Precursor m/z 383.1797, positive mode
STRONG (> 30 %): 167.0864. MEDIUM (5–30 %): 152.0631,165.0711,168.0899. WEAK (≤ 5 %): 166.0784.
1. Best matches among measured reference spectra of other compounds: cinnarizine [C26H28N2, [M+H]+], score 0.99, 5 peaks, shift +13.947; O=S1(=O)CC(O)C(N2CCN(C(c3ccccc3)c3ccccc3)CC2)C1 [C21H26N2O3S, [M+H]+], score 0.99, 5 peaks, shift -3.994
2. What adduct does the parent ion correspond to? [M+H]+
3. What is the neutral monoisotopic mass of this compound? 382.1715
4. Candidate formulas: C22H26N2O2S (+2.4 ppm), C14H22F4N6O2 (-4.2 ppm), C10H23F5N8S (+9.9 ppm); 90 CHNOPSFCl formulas within 10 ppm
5. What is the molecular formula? C22H26N2O2S
6. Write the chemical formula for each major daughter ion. 167.0864 C13H11+; 166.0784 C13H10+; 165.0711 C13H9+
7. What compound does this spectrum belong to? 2-[(diphenylmethyl)sulfanyl]-N-[3-oxo-3-(pyrrolidin-1-yl)propyl]acetamide
8. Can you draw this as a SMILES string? O=C(CSC(c1ccccc1)c1ccccc1)NCCC(=O)N1CCCC1
9. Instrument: Bruker timsTOF Pro 2
10. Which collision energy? 40 eV
11. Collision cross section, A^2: 194.5
